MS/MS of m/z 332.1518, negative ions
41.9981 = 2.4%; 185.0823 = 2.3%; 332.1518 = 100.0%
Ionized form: [M-H]-. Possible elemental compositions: C19H19N5O (+0.3 ppm), C15H24FNO6 (+0.9 ppm), C13H24ClF4N3 (-1.2 ppm), C16H28FNOS2 (-1.7 ppm); 18 CHNOPSFCl formulas within 5 ppm. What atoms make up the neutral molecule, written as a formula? C19H19N5O. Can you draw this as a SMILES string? Cc1cncc(CCC(=O)Nc2ccc(Nc3ncccn3)cc2)c1. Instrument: Orbitrap ID-X. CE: 20% (normalized).
